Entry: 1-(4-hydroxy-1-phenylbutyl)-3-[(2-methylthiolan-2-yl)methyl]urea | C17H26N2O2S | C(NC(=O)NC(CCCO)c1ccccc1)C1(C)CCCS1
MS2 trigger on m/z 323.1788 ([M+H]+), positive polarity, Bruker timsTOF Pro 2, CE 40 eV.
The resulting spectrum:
strong (>30%): 115.058 [C6H11S+] 131.086 [C10H11+]
medium (5-30%): 81.071 [C6H9+] 91.055 [C7H7+]
weak (<5%): 129.070 [C10H9+] 158.064 [C7H12NOS+]
